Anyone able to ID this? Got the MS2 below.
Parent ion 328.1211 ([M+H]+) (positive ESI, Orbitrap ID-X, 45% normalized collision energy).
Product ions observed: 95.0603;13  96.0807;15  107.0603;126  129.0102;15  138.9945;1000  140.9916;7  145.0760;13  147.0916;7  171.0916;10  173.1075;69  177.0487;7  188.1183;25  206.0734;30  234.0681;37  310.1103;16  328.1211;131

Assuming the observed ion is [M+H]+, M is 328.1211 - 1.0073 = 327.1138 Da.
Elemental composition C18H18ClN3O (0.0 ppm, RDBE 11), picked from 23 formulas within 5 ppm.
Going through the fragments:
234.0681 C13H13ClNO+, loss of C5H6N2
173.1075 C11H13N2+, loss of C7H6ClNO
138.9945 C7H4ClO+, loss of C11H15N3
107.0603 C6H7N2+, loss of C12H12ClNO
Solution: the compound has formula C18H18ClN3O and SMILES O=C(c1cccc(Cl)c1)N1CCC2CN(c3ccccn3)CC21.
